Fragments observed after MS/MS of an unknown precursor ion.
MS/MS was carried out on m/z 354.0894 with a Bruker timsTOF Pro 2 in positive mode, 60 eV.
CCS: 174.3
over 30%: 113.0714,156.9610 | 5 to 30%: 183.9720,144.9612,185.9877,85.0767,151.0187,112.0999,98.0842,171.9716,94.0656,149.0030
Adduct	[M+H]+
Formula	C15H17Cl2N5O
Smiles	CN1CCCN(C(=O)c2cnnn2-c2c(Cl)cccc2Cl)CC1
